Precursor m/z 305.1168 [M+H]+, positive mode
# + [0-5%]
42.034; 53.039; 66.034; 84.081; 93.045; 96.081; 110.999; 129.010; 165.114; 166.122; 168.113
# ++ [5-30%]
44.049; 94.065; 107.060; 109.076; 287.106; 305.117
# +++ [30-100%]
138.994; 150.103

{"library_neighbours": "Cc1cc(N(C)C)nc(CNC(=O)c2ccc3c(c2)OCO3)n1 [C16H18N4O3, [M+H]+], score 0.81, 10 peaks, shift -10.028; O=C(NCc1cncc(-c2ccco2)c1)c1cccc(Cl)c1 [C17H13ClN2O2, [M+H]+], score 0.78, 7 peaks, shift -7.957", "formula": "C15H17ClN4O", "fragments": "287.106 C15H16ClN4+, 150.103 C8H12N3+, 138.994 C7H4ClO+, 109.076 C6H9N2+, 107.060 C6H7N2+, 94.065 C6H8N+, 44.049 C2H6N+", "neutral_losses": "H2O (water) to 287.106", "smiles": "Cc1cc(N(C)C)nc(CNC(=O)c2cccc(Cl)c2)n1", "instrument": "Orbitrap ID-X", "collision_energy": "NCE 45%"}
